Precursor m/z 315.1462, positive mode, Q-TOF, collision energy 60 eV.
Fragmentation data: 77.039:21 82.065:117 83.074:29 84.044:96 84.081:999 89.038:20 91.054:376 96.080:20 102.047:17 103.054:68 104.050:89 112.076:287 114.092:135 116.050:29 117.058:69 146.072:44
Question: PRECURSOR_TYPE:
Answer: [M+H]+
Question: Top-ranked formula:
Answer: C16H18N4O3
Question: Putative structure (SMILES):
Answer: c1(-c2cn(CC(=O)N3CCCCC3C(=O)O)nn2)ccccc1
